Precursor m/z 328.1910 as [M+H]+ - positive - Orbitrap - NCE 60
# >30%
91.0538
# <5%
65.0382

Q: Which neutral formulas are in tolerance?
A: C11H27FN5O3P (+0.5 ppm), C20H25NO3 (+0.9 ppm), C10H23F2N7O3 (+2.1 ppm), C14H26N5O2P (+4.0 ppm); 15 CHNOPSFCl formulas within 5 ppm
Q: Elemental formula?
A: C20H25NO3
Q: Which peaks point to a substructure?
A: 91.0538 = benzyl/tropylium
Q: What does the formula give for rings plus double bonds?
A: 9
Q: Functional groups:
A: alcohol; tertiary amine; benzene ring; morpholine
Q: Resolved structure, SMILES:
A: OCC1CN(Cc2ccccc2)CC(COCc2ccccc2)O1
